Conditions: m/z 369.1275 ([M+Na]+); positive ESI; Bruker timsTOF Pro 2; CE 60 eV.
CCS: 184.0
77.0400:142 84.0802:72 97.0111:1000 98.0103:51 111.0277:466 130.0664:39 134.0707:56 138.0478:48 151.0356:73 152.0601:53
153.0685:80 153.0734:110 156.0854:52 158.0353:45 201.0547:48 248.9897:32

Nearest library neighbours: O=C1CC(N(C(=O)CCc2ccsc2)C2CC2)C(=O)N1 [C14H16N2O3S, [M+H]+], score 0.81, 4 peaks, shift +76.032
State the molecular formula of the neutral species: C15H26N2O3S2
Rings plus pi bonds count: 4
What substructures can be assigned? sulfone, urea, thiophene
What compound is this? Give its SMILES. CC(CCS(C)(=O)=O)NC(=O)NC(c1cccs1)C(C)(C)C
